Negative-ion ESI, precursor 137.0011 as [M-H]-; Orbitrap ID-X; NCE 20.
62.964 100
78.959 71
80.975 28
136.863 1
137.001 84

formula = C3H7O4P
smiles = CC1OC1P(=O)(O)O
name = Fosfomycin
reported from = Streptomyces wedmorensis, Streptomyces fradiae, Pseudomonas syringae, Streptomyces viridiflavus, among others
